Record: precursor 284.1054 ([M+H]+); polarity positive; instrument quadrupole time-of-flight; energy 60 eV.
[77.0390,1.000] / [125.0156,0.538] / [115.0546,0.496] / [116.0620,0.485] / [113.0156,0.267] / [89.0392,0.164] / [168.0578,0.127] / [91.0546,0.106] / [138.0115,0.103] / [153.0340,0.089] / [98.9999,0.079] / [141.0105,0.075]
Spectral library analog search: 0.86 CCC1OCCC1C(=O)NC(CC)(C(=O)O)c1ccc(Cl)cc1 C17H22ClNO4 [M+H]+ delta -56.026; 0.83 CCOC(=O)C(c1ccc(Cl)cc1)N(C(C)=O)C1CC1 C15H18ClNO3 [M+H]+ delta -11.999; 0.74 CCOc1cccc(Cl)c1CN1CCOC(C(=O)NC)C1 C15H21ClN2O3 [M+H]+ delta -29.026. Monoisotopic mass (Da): 283.0975. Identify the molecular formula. C14H18ClNO3. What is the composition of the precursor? C14H19ClNO3+. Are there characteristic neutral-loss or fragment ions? 125.0156 = chlorobenzyl, 77.0390 = phenyl. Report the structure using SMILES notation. CCC(NC(=O)C(C)C)(C(=O)O)c1ccc(Cl)cc1. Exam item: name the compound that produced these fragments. 2-(4-chlorophenyl)-2-(2-methylpropanamido)butanoic acid.
